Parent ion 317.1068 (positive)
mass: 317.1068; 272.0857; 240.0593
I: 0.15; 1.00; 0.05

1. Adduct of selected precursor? [M+H]+
2. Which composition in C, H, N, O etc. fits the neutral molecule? C14H18ClFN2O3
3. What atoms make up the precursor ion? C14H19ClFN2O3+
4. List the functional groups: amide; methoxy; tertiary amine; benzene ring; pyrrolidine; aryl fluoride; aryl chloride
5. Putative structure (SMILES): COC1CC(C(N)=O)N(CCOc2ccc(F)cc2Cl)C1
6. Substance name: (2S,4S)-1-[2-(2-chloro-4-fluorophenoxy)ethyl]-4-methoxypyrrolidine-2-carboxamide
7. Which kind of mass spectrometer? Bruker timsTOF Pro 2
8. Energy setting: 20 eV
9. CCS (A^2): 168.1
